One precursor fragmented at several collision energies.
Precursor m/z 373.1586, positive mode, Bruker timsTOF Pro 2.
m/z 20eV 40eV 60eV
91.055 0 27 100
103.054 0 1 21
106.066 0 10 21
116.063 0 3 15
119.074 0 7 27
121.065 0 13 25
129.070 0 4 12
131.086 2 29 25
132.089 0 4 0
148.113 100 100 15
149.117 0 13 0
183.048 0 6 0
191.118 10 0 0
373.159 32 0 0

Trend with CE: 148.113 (C10H14N+) dominant early, 91.055 (C7H7+) dominant late.
Question: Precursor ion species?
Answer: [M+H]+
Question: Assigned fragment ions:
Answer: 148.113 C10H14N+; 131.086 C10H11+; 129.070 C10H9+; 119.074 C8H9N+; 116.063 C9H8+; 103.054 C8H7+; 91.055 C7H7+
Question: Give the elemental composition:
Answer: C20H24N2O3S
Question: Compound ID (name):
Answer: 1-[1-(4-methanesulfonylphenyl)ethyl]-3-[(1-phenylcyclopropyl)methyl]urea
Question: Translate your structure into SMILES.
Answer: CC(NC(=O)NCC1(c2ccccc2)CC1)c1ccc(S(C)(=O)=O)cc1
